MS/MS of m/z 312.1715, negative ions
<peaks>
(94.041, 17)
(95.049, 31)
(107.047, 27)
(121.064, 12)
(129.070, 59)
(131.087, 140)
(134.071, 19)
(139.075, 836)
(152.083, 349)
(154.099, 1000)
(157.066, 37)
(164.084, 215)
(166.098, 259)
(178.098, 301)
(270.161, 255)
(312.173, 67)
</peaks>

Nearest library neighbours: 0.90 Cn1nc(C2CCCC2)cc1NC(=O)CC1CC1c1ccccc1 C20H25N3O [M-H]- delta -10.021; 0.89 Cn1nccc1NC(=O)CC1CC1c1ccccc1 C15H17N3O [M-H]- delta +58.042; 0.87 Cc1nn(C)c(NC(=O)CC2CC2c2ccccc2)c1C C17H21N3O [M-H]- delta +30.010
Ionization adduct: [M-H]-
Neutral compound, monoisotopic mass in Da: 313.1790
Which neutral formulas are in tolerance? C18H23N3O2 (-0.8 ppm), C13H26F3N3S (-3.8 ppm), C16H28NO3P (-6.1 ppm), C16H22F3N3 (+7.0 ppm), C14H19N9 (+7.8 ppm); 25 CHNOPSFCl formulas within 10 ppm
What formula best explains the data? C18H23N3O2
Q: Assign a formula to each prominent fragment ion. 270.161 C16H20N3O-; 178.098 C9H12N3O-; 166.098 C8H12N3O-; 154.099 C7H12N3O-; 152.083 C7H10N3O-
Deduced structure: COCCc1cc(NC(=O)CC2CC2c2ccccc2)n(C)n1
Name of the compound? N-[3-(2-methoxyethyl)-1-methyl-1H-pyrazol-5-yl]-2-[(1S,2R)-2-phenylcyclopropyl]acetamide
Which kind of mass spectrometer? Bruker timsTOF Pro 2
Collision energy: 40 eV
Collision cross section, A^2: 208.0
